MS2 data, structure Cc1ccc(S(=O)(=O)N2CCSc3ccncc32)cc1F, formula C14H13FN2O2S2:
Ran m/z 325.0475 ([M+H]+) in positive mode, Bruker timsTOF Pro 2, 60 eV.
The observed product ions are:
strong (>30%): 119.061 [C7H7N2+] 137.017 [C6H5N2S+] 151.033
medium (5-30%): 79.042 [C5H5N+] 118.052 [C7H6N2+] 124.021 [C6H6NS+] 125.029 [C6H7NS+] 139.012
